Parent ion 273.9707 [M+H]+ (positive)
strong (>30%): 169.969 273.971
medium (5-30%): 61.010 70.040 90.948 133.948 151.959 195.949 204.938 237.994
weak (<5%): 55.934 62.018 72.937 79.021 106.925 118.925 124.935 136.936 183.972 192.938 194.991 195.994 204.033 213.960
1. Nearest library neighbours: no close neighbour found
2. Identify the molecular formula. C10H6Cl3N3
3. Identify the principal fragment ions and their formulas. 204.938 C8H4Cl3+; 169.969 C8H4Cl2+; 70.040 C2H4N3+
4. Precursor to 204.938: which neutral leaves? C2H3N3
5. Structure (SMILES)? ClC(=Cn1cncn1)c1ccc(Cl)cc1Cl
6. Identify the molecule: Loreclezole
7. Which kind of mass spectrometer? Orbitrap ID-X
8. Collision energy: merged NCE 20/45/60
